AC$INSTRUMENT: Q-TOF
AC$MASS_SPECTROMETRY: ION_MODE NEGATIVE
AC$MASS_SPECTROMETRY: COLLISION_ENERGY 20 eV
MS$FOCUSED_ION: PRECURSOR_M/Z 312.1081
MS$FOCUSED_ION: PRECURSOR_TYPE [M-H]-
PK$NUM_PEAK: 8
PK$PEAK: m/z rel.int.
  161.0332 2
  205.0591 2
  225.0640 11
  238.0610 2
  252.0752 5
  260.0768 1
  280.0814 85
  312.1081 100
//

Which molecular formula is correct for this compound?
C13H14F3N5O
Propose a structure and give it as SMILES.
c1cc(N2CC(OC)C(c3c[nH]nn3)C2)ncc1C(F)(F)F
Library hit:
2-[(3S,4S)-3-methoxy-4-(1H-1,2,3-triazol-4-yl)pyrrolidin-1-yl]-5-(trifluoromethyl)pyridine
